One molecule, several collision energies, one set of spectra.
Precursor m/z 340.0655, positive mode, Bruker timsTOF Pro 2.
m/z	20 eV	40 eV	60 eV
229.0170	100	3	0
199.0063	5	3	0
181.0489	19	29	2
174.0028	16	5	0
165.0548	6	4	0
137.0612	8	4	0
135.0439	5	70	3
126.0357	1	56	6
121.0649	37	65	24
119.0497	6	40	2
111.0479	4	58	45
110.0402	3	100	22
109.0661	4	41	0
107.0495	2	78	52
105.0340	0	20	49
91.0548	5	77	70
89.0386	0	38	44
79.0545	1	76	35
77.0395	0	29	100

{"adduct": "[M+H]+", "fragments": "229.0170 C9H9O5S+; 174.0028 C6H5FNO2S+; 135.0439 C8H7O2+; 121.0649 C8H9O+; 119.0497 C8H7O+; 110.0402 C6H5FN+; 107.0495 C7H7O+; 105.0340 C7H5O+", "formula": "C15H14FNO5S", "smiles": "COc1ccc(CC(=O)O)cc1S(=O)(=O)Nc1cccc(F)c1"}
